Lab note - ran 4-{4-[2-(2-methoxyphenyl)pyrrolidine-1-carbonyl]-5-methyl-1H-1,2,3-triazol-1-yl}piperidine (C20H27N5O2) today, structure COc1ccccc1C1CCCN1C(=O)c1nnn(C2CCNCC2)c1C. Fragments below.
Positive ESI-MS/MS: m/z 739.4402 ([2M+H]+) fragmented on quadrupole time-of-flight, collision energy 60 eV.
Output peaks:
High [above 30% of base peak]: [179.0908 84.0811 [C5H10N+]]
Mid [5-30%]: [262.1645 244.1337 192.1037 [C11H14NO2+] 190.0885 [C11H12NO2+] 165.1019 161.0963 [C11H13O+]]
